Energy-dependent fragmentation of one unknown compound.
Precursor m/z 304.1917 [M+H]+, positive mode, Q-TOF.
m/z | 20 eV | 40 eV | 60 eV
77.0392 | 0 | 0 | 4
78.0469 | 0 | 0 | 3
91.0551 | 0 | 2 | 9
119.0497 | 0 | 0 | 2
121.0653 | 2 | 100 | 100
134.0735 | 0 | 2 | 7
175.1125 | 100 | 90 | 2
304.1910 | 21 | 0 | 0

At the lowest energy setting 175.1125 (C12H15O+) is the base peak; at the highest, 121.0653 (C8H9O+) is.
Main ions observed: 175.1125 C12H15O+, 121.0653 C8H9O+
Molecular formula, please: C18H25NO3
Annotated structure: COc1ccc(C2(C(=O)NCC3CCCO3)CCCC2)cc1
